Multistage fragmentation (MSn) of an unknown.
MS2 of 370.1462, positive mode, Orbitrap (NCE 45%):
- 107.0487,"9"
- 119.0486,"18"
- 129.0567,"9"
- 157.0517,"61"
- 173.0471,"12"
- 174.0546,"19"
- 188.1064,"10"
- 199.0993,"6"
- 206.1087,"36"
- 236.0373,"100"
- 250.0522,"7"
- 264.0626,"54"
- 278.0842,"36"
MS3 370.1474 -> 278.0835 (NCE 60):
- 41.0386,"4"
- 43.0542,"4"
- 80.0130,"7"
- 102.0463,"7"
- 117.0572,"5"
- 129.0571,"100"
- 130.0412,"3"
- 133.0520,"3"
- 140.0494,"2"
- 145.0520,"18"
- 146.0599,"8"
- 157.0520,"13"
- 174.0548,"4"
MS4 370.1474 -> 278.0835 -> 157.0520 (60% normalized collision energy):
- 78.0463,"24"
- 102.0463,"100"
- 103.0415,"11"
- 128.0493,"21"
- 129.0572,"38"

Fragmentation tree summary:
C21H24NO3S+ -(C7H8)-> C14H16NO3S+
Adduct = [M+H]+
Formula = C21H23NO3S
Smiles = CCCN1CC(c2ccc(S(C)(=O)=O)cc2)=C(c2ccc(C)cc2)C1=O
Name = Imrecoxib
